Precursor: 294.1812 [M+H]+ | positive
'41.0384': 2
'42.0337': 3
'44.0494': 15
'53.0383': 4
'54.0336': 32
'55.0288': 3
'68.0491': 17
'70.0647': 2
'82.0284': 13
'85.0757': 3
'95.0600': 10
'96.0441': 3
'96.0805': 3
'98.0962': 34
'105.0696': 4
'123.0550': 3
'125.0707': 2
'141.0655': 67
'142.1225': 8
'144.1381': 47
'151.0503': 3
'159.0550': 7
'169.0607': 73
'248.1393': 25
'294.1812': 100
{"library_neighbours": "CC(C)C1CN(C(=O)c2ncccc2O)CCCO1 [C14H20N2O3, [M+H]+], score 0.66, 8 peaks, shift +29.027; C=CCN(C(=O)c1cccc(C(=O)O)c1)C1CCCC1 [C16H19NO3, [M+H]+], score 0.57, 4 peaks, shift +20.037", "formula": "C15H23N3O3", "fragments": "144.1381 C8H18NO+; 98.0962 C6H12N+; 54.0336 C3H4N+", "smiles": "CCOCC1CCCN(C(=O)c2nc(C)c(C)[nH]c2=O)C1", "instrument": "Orbitrap ID-X", "collision_energy": "stepped or merged NCE 20/30/60"}
